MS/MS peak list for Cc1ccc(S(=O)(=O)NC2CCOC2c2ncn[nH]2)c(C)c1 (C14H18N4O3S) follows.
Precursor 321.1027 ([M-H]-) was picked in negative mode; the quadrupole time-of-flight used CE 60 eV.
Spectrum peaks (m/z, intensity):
96.0201 100
68.0257 69
98.0371 30
63.9629 20
184.0423 19
153.0786 11
81.0335 11
108.0563 11
82.0408 10
105.0696 10
78.9727 8
208.0436 7
79.9813 7
81.0474 3
123.0311 3
110.0447 3
121.0650 3
184.0484 3
169.0364 3
169.0288 2
CCS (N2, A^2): 170.9
